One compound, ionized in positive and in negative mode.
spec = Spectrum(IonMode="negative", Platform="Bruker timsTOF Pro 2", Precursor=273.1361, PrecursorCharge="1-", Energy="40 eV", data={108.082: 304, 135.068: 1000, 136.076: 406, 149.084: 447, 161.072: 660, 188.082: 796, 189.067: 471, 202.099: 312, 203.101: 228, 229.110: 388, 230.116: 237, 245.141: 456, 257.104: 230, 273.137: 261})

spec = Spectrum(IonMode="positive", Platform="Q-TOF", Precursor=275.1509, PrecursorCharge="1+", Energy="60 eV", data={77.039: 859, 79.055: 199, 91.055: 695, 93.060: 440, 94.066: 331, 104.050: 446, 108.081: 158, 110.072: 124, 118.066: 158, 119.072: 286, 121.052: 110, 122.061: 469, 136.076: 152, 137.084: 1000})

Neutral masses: 274.1434 from 273.1361 as [M-H]-; 274.1436 from 275.1509 as [M+H]+.
Q: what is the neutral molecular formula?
C14H18N4O2
Label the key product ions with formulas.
from the [M+H]+ precursor, 122.061 C7H8NO+; 119.072 C8H9N+; 108.081 C7H10N+; 104.050 C7H6N+; 94.066 C6H8N+
Structure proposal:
CC(C)c1cc(C(=O)N(C)c2cnn(C)c2)cc(O)n1
